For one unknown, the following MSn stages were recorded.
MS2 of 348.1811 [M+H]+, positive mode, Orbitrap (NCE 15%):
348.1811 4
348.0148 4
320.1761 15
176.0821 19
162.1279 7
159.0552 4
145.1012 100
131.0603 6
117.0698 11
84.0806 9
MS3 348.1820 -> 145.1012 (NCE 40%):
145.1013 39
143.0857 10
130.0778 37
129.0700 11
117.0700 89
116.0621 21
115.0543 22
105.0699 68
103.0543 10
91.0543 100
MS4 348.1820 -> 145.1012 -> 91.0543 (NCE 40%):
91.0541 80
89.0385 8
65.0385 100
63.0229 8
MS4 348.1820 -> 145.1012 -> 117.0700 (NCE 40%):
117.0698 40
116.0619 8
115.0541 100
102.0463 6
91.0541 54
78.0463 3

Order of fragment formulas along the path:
C20H22N5O+ -(C9H9N5O)-> C11H13+ -(C4H6)-> C7H7+
C20H22N5O+ -(C9H9N5O)-> C11H13+ -(C2H4)-> C9H9+
Formula	C20H21N5O
Smiles	CC1(c2ccccc2)CC(NC(=O)Cc2ccc(-n3cnnn3)cc2)C1
